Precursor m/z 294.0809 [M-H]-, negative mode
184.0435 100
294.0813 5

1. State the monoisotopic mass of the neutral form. 295.0878
2. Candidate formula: C14H17NO4S
3. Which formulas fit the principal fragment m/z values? 184.0435 C8H10NO2S-
4. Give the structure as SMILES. Cc1ccc(S(=O)(=O)NC2C=CC(C(=O)O)C2)cc1C
5. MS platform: Bruker timsTOF Pro 2
6. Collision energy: 20 eV
7. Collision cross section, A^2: 165.8
